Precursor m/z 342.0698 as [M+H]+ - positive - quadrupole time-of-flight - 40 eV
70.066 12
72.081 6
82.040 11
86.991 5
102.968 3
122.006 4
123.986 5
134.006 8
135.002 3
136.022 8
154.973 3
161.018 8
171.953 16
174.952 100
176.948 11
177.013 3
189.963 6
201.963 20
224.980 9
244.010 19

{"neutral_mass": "341.0616", "candidate_formulas": "C13H21Cl2NO3S (+1.8 ppm), C12H15N5O3S2 (+2.6 ppm), C8H17F2NO9S (+9.7 ppm); 103 CHNOPSFCl formulas within 10 ppm", "formula": "C12H15N5O3S2", "fragments": "244.010 C9H10NO3S2+, 201.963 C6H4NO3S2+, 174.952 C5H3O3S2+, 171.953 C5H2NO2S2+, 70.066 C4H8N+", "smiles": "c1(C(=O)NCc2c[nH]nn2)sccc1S(=O)(=O)N1CCCC1"}
